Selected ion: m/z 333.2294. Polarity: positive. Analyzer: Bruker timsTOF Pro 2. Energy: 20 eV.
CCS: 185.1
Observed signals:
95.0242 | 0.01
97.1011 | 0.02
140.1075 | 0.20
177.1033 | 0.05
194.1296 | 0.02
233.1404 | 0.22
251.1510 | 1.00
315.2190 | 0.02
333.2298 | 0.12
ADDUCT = [M+H]+
PRECURSOR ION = C18H29N4O2+
FRAGMENTS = 251.1510 C12H19N4O2+; 233.1404 C12H17N4O+; 177.1033 C10H13N2O+; 140.1075 C8H14NO+
FORMULA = C18H28N4O2
SMILES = CCC1(CC)CNC(=O)C1NC(=O)c1ccn(C2CCCCC2)n1
